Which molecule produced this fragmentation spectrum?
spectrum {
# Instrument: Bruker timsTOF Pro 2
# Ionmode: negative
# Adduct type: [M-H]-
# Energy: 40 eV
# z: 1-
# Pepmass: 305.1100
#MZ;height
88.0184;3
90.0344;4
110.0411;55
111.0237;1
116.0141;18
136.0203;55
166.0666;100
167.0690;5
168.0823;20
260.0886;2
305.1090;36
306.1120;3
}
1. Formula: C19H15FN2O
2. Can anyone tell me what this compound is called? N-(3-fluorophenyl)-2-methyl-3-(pyridin-2-yl)benzamide
3. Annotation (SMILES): Cc1c(C(=O)Nc2cccc(F)c2)cccc1-c1ccccn1
